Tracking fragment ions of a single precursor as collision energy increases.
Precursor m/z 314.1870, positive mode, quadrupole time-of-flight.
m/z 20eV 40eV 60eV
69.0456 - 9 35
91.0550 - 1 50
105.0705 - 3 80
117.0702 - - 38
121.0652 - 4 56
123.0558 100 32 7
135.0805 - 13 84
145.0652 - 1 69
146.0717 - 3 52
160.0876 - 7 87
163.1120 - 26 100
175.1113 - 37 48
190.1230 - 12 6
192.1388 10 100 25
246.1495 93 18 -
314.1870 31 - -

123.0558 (C6H7N2O+) rules the low-energy spectrum, and 163.1120 (C11H15O+) rules the high-energy one.
1. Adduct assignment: [M+H]+
2. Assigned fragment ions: 246.1495 C15H20NO2+, 192.1388 C12H18NO+, 190.1230 C12H16NO+, 175.1113 C12H15O+, 163.1120 C11H15O+, 160.0876 C9H10N3+, 146.0717 C8H8N3+, 145.0652 C10H9O+
3. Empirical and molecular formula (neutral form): C18H23N3O2
4. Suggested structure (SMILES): COc1ccc2c(c1)C(C)CN(C(=O)CCn1cccn1)CC2
